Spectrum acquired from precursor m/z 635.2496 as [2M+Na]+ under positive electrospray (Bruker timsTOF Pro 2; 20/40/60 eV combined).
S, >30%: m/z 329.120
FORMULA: C12H17F3N4O2
